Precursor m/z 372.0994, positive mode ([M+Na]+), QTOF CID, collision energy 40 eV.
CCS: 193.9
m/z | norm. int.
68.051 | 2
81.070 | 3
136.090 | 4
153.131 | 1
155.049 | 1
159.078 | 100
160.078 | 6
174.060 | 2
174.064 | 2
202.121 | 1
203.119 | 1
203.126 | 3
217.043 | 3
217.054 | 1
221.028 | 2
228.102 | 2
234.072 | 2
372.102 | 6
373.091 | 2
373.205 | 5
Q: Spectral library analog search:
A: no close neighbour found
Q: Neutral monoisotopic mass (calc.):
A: 349.1096
Q: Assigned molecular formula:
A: C16H19N3O4S
Q: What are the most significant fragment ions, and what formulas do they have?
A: 159.078 C9H12NaO+
Q: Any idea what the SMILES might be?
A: Cn1c(CS(=O)(=O)c2ccc3c(c2)OCCCO3)nnc1C1CC1
